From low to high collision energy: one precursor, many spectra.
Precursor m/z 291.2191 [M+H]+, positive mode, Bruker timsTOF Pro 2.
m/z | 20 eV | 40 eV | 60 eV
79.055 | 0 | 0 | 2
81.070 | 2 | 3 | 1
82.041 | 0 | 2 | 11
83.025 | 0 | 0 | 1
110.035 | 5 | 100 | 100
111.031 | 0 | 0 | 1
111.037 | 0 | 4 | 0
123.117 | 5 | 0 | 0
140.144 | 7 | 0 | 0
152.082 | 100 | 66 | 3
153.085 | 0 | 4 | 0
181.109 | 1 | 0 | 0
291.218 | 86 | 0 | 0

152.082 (C7H10N3O+) rules the low-energy spectrum, and 110.035 (C4H4N3O+) rules the high-energy one.
1. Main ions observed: 152.082 C7H10N3O+; 110.035 C4H4N3O+; 82.041 C3H4N3+
2. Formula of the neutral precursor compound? C16H26N4O
3. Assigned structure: N1(C(=O)Nc2cnn(CCC)c2)CC2(CCC2)C1C(C)C
4. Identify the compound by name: 1-(propan-2-yl)-N-(1-propyl-1H-pyrazol-4-yl)-2-azaspiro[3.3]heptane-2-carboxamide
